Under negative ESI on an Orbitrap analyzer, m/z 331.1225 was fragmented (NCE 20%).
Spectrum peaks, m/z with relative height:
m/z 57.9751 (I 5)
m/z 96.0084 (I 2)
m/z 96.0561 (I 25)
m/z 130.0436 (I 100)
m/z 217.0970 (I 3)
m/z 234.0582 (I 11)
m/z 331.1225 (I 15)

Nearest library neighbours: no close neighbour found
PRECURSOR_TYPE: [M-H]-
Formula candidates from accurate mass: C9H23ClFN6O2P (+1.5 ppm), C16H20N4O2S (-2.8 ppm), C16H26ClO3P (-3.1 ppm); 32 CHNOPSFCl formulas within 5 ppm
Identify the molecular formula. C16H20N4O2S
Give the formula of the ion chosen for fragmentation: C16H19N4O2S-
Assigned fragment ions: 96.0561 C4H6N3-; 57.9751 CNS-
Annotated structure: CC(C)=NNC1=NC(=O)C(CC(=O)Nc2cc(C)cc(C)c2)S1
